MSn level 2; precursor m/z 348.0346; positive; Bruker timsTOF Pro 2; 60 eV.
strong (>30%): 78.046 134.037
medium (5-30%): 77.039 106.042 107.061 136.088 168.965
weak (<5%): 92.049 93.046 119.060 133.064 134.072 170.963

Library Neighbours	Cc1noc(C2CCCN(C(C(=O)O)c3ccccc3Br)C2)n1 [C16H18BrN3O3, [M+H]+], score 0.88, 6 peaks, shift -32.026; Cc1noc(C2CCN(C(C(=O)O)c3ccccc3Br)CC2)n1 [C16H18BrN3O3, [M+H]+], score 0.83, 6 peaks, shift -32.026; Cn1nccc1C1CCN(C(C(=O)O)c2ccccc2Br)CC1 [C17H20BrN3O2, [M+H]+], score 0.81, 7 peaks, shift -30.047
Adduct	[M+H]+
Neutral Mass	347.0269
Formula	C15H14BrN3O2
Precursor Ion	C15H15BrN3O2+
Fragments	134.037 C6H4N3O+; 107.061 C6H7N2+; 106.042 C5H4N3+; 78.046 C6H6+; 77.039 C6H5+
Name	2-(3-bromophenyl)-2-{5H,6H,7H,8H-pyrido[3,4-b]pyrazin-6-yl}acetic acid
Smiles	O=C(O)C(c1cccc(Br)c1)N1CCc2nccnc2C1
